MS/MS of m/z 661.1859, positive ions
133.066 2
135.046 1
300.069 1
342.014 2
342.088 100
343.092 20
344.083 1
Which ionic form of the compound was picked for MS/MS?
[2M+Na]+
Assigned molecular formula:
C15H17N3O3S
Which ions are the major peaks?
342.088 C15H17N3NaO3S+
Total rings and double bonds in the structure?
9
Putative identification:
1-[2-(furan-2-yl)-1,3-thiazole-4-carbonyl]-6-methylpiperidine-3-carboxamide
What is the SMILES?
CC1CCC(C(N)=O)CN1C(=O)c1csc(-c2ccco2)n1
MS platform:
Bruker timsTOF Pro 2
Energy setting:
60 eV
Collision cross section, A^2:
238.8
